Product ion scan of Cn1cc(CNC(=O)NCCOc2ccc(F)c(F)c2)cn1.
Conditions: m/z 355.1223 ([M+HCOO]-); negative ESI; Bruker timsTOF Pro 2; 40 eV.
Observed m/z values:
m/z | 相対強度
:--- | :---
129.0163 | 100
89.0034 | 8
183.0593 | 6
Collision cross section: 184.6
